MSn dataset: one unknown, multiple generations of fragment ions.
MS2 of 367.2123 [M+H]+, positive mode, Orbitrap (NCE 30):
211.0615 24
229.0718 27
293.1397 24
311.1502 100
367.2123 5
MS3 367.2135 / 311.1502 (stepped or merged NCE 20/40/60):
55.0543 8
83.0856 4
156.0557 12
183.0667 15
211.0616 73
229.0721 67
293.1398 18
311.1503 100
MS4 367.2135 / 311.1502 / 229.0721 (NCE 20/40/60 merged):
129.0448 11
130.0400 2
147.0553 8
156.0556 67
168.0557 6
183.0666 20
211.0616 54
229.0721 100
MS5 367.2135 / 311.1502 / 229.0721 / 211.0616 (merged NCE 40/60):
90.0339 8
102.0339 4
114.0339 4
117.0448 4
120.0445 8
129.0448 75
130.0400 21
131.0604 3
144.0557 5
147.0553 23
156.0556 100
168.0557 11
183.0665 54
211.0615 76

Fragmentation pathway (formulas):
C21H27N4O2+, minus C4H8 gives C17H19N4O2+, minus C6H10 gives C11H9N4O2+, minus H2O gives C11H7N4O+
Which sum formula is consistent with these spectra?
C21H26N4O2
Q: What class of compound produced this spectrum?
Benzodiazines
Assigned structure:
CCC(C)OC(=O)c1c(N)n(C2CCCCC2)c2nc3ccccc3nc12
